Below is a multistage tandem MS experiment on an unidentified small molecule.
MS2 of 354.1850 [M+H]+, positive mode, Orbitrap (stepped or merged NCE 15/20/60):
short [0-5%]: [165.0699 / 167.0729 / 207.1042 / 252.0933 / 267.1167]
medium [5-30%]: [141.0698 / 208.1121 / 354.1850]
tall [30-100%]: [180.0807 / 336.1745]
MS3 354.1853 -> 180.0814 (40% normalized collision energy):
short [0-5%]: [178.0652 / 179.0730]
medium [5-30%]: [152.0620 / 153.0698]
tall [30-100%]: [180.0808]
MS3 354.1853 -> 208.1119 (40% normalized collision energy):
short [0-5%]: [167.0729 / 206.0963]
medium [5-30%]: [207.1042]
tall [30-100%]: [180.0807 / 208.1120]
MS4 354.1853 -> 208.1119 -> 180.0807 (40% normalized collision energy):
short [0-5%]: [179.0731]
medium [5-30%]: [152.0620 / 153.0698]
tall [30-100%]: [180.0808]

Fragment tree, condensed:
C25H24NO+ -(C12H14O)-> C13H10N+
C25H24NO+ -(C10H10O)-> C15H14N+ -(C2H4)-> C13H10N+
1. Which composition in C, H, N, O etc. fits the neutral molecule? C25H23NO
2. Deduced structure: OC(c1ccc2ccccc2c1)(c1ccc2ccccc2c1)C1CCCN1
3. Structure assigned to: (R)-DI-2-NAPHTHYLPROLINOL
